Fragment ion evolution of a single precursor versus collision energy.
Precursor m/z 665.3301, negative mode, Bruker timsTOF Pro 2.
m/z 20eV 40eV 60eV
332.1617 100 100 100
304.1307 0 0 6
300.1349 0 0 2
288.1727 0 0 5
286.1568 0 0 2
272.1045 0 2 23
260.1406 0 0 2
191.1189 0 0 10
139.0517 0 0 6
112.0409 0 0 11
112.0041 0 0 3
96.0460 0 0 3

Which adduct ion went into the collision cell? [2M-H]-. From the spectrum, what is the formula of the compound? C17H23N3O4. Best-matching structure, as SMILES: COc1ccccc1N1CCN(C(=O)C2CCC(C(=O)O)N2)CC1.
